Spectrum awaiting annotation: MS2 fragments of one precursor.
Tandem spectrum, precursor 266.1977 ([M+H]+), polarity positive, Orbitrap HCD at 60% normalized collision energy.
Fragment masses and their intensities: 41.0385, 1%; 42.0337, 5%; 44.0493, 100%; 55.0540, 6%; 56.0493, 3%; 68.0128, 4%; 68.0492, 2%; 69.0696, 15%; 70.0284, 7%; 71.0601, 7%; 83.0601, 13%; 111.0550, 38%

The [M+H]+ assignment implies a neutral mass of 266.1977 - 1.0073 = 265.1904 Da.
Neutral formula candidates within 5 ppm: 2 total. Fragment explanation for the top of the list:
C13H23N5O +0.6 ppm, 100%
C10H24FN5O2 -3.7 ppm, 68%
Selected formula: C13H23N5O (error +0.6 ppm, RDBE 5).
Assigned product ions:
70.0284 C3H4NO+, loss of C10H20N4
69.0696 C5H9+, loss of C8H15N5O
68.0128 C3H2NO+, loss of C10H22N4
56.0493 C3H6N+, loss of C10H18N4O
55.0540 C4H7+, loss of C9H17N5O
44.0493 C2H6N+, loss of C11H18N4O
42.0337 C2H4N+, loss of C11H20N4O
All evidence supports C13H23N5O with the connectivity NCCn1cc(C(=O)NCCC2CCCCC2)nn1.
